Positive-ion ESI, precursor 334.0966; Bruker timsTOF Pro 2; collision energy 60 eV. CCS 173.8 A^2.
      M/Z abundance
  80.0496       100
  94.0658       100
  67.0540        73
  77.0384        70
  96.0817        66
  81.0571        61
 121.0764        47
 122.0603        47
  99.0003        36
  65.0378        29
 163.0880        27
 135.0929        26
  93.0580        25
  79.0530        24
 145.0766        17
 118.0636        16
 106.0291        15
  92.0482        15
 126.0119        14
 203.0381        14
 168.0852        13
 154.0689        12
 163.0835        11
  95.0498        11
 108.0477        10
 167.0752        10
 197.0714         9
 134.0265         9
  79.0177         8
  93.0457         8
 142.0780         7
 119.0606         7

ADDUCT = [M+H]+
FORMULA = C16H16ClN3O3
NAME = 2-chloro-5-[2-methyl-4-(propan-2-yl)pyrimidine-5-amido]benzoic acid
SMILES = Cc1ncc(C(=O)Nc2ccc(Cl)c(C(=O)O)c2)c(C(C)C)n1
